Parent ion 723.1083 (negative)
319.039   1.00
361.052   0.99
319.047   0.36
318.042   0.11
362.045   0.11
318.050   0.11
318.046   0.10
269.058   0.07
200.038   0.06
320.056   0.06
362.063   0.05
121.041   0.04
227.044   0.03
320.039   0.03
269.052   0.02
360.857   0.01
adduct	[2M-H]-
neutral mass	362.0573
formula	C16H14N2O6S
fragments	319.039 C14H11N2O5S-, 200.038 C8H10NO3S-, 121.041 C6H5N2O-
smiles	O=C1COc2ccc(NS(=O)(=O)c3ccc4c(c3)OCCO4)cc2N1
instrument	Bruker timsTOF Pro 2
collision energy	60 eV
ccs	245.7
